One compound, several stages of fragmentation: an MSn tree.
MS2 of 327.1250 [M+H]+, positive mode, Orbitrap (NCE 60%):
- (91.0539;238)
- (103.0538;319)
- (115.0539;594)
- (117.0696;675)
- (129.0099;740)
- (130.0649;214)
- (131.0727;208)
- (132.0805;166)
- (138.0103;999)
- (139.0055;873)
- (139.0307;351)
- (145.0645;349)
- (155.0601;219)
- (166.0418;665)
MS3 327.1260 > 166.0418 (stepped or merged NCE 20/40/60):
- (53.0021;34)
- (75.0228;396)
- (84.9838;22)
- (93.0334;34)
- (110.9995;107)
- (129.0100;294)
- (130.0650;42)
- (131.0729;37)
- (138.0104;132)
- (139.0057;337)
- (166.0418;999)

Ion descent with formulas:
C19H20ClN2O+ -(C10H11NO)-> C9H9ClN+
1. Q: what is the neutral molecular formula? C19H19ClN2O
2. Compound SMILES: CCC(=NNC(=O)C1CC1c1ccccc1)c1cccc(Cl)c1
